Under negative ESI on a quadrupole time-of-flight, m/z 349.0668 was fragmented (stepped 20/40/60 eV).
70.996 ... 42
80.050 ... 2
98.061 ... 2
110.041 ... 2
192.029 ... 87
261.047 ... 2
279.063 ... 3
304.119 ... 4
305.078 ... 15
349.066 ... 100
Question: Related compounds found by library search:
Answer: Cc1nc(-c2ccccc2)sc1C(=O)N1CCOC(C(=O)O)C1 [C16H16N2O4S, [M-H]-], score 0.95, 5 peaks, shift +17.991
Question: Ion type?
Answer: [M-H]-
Question: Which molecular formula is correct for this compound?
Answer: C16H15FN2O4S
Question: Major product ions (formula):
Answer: 305.078 C15H14FN2O2S-; 279.063 C13H12FN2O2S-; 192.029 C10H7FNS-
Question: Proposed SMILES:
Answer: OC(=O)C1CN(C(=O)c2sc(-c3ccc(F)cc3)nc2C)CCO1
